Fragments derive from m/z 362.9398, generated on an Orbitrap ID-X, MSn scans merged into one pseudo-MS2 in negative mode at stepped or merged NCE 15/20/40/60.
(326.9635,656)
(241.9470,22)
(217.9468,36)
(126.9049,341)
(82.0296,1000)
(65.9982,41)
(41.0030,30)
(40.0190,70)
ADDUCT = [M+Cl]-
FORMULA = C11H9IN2O2
FRAGMENTS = 326.9635 C11H8IN2O2-, 126.9049 I-, 82.0296 C4H4NO-
NEUTRAL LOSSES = ClH (hydrogen chloride) to 326.9635
SMILES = Cc1oncc1C(=O)Nc1ccc(I)cc1
